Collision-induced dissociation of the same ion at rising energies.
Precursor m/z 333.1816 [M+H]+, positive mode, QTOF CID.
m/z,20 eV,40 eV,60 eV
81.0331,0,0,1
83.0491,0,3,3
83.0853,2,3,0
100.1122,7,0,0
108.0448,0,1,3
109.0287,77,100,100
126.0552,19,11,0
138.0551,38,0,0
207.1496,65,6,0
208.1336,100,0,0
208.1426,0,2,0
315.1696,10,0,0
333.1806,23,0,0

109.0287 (C6H5O2+) becomes the base peak at high energy, while 208.1336 (C12H18NO2+) holds that role at low energy.
List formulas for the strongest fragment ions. 208.1336 C12H18NO2+; 207.1496 C12H19N2O+; 138.0551 C7H8NO2+; 126.0552 C6H8NO2+; 109.0287 C6H5O2+. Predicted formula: C18H24N2O4. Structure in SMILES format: Cc1occc1C(=O)NCC(C)(NC(=O)c1ccoc1C)C(C)C. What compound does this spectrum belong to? N-{2,3-dimethyl-1-[(2-methylfuran-3-yl)formamido]butan-2-yl}-2-methylfuran-3-carboxamide.
